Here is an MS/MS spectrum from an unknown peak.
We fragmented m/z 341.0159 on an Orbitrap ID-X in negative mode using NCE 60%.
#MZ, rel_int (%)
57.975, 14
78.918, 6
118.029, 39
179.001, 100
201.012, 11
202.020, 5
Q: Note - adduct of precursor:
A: [M-H]-
Q: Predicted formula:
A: C17H11ClN2O2S
Q: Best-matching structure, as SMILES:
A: O=C(Nc1nc2c(s1)COc1ccccc1-2)c1ccccc1Cl
Q: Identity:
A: 2-chloro-N-(4H-chromeno[4,3-d]thiazol-2-yl)benzamide
